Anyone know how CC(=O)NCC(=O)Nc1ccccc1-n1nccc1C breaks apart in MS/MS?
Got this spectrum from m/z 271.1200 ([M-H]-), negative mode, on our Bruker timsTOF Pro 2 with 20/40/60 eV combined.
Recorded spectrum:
81.0457 -> 3 [C4H5N2-];
98.0242 -> 10 [C4H4NO2-];
130.0539 -> 34 [C8H6N2-];
131.0617 -> 100 [C8H7N2-];
172.0881 -> 39 [C10H10N3-];
211.0986 -> 9 [C12H11N4-];
229.1096 -> 63 [C12H13N4O-];
271.1204 -> 29 [C14H15N4O2-]
